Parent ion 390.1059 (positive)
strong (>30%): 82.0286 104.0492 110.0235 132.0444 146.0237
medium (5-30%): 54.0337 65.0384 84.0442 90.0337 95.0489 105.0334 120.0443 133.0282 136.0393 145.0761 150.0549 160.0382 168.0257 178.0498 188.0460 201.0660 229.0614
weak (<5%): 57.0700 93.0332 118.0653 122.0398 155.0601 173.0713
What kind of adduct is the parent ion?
[M+H]+
Monoisotopic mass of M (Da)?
389.0987
Which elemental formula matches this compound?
C19H14F3N3O3
What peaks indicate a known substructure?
105.0334 = benzoyl
Predicted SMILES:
Cc1cc(C(=O)Nc2cccc(C(=O)Nc3cccc(C(F)(F)F)c3)c2)on1
Instrument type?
Orbitrap ID-X
Collision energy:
60% (normalized)
